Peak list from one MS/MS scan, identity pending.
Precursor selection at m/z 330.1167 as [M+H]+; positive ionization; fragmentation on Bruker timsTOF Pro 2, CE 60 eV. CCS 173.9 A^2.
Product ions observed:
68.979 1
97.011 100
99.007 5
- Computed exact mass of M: 329.1086
- Major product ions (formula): 97.011 C5H5S+
- What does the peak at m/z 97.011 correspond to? C5H5S+
- Based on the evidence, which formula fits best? C18H19NO3S
- What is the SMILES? O=C(O)C1CCC(C(=O)N(Cc2ccsc2)c2ccccc2)C1
